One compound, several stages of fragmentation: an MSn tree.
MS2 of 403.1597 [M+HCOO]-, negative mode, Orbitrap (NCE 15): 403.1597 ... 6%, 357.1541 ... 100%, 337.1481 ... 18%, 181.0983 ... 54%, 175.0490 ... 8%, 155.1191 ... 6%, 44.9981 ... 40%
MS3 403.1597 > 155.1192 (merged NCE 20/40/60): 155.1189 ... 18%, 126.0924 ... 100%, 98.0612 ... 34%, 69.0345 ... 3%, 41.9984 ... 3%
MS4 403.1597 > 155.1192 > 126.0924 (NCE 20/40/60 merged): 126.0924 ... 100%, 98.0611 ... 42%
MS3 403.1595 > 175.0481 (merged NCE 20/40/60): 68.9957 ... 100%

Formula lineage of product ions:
C17H22F3N4O4- -(C9H7F3N2O3)-> C8H15N2O- -(CH3N)-> C7H12NO-
C17H22F3N4O4- -(C10H16N2O4)-> C7H6F3N2-
{"formula": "C16H21F3N4O2", "smiles": "CCNC(=O)C1(CNC(=O)NCc2cnccc2C(F)(F)F)CCC1"}
